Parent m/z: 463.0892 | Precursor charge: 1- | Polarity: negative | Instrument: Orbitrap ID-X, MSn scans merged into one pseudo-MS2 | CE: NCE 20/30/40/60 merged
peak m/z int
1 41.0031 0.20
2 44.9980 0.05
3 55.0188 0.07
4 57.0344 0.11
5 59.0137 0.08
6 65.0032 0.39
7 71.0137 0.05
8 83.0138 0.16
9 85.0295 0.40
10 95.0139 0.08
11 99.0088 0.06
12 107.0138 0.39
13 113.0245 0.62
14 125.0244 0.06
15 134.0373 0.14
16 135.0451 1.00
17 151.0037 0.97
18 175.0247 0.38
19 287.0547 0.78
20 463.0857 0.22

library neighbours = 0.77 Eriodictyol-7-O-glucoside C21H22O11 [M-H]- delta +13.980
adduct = [M-H]-
formula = C21H20O12
fragments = 287.0547 C15H11O6-, 151.0037 C7H3O4-, 135.0451 C8H7O2-, 113.0245 C5H5O3-, 85.0295 C4H5O2-
neutral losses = C6H8O6 (an anhydro-hexuronic acid) to 287.0547
diagnostic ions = 175.0247 = glucuronate minus water; 113.0245 = hexuronic-acid or hexose ring fragment
np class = Shikimates and Phenylpropanoids > Flavonoids
name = Eriodictyol 7-O-glucuronide
smiles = O=C1CC(c2ccc(O)c(O)c2)Oc2cc(OC3OC(C(=O)O)C(O)C(O)C3O)cc(O)c21
main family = Asteraceae
